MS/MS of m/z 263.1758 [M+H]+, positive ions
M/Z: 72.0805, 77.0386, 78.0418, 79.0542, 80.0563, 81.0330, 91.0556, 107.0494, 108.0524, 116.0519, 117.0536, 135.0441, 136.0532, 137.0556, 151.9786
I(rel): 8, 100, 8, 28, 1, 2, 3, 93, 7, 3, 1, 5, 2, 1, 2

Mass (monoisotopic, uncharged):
262.1681
Candidate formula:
C15H22N2O2
Major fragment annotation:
107.0494 C7H7O+; 79.0542 C6H7+; 77.0386 C6H5+
Fragment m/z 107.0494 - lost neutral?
C8H16N2O
Anything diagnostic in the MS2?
91.0556 = benzyl/tropylium; 77.0386 = phenyl
Proposed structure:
CC(C)C1(CNC(=O)NCc2cccc(O)c2)CC1
Instrument:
Bruker timsTOF Pro 2
CE:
60 eV
Collision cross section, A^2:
162.5
